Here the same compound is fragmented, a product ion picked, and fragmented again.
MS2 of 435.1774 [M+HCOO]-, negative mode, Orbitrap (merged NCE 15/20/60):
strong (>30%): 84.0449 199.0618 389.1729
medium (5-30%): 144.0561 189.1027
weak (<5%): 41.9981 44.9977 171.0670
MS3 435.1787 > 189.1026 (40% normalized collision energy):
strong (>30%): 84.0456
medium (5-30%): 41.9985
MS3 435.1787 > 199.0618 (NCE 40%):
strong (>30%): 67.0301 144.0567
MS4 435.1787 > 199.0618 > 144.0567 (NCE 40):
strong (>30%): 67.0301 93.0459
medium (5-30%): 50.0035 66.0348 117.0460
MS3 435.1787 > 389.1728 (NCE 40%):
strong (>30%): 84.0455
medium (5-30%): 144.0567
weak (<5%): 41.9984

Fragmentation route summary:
C22H23N6O4- -(C11H10N4O3)-> C11H13N2O-
C22H23N6O4- -(C12H16N2O3)-> C10H7N4O- -(C2HNO)-> C8H6N3-
C22H23N6O4- -(CH2O2)-> C21H21N6O2-
{"formula": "C21H22N6O2", "smiles": "O=C(NCc1ccc(-n2ccnc2)nc1)Nc1ccc(CN2CCCC2=O)cc1"}
